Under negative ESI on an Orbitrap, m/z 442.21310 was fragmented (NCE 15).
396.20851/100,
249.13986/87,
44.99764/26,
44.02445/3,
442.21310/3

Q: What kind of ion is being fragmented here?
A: [M+HCOO]-
Q: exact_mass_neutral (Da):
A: 397.2166
Q: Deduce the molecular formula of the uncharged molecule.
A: C23H28FN3O2
Q: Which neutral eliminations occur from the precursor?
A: CH2O2 (formic acid from the adduct) to 396.20851
Q: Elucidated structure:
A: c1cccc(CCNC(=O)N2CCCC(C)(C(=O)NCc3ccc(F)cc3)C2)c1
Q: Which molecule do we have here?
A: N3-[(4-FLUOROPHENYL)METHYL]-3-METHYL-N1-(2-PHENYLETHYL)PIPERIDINE-1,3-DICARBOXAMIDE
